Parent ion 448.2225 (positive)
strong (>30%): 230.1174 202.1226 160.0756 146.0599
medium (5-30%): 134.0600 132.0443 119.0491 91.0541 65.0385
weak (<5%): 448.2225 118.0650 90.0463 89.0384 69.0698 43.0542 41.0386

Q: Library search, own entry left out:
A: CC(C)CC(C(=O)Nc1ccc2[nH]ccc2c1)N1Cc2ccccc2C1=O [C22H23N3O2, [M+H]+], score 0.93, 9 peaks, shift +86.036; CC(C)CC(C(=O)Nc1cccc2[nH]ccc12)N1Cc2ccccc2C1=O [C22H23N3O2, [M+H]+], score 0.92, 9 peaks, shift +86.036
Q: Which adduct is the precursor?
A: [M+H]+
Q: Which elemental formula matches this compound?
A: C26H29N3O4
Q: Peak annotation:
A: 230.1174 C14H16NO2+, 202.1226 C13H16NO+, 160.0756 C10H10NO+, 146.0599 C9H8NO+, 91.0541 C7H7+
Q: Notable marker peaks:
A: 91.0541 = benzyl/tropylium
Q: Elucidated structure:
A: COC(=O)C(Cc1c[nH]c2ccccc12)NC(=O)C(CC(C)C)N1Cc2ccccc2C1=O
Q: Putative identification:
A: EiM08-03966
Q: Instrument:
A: Orbitrap ID-X, MSn scans merged into one pseudo-MS2
Q: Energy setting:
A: stepped or merged NCE 15/20/40/60
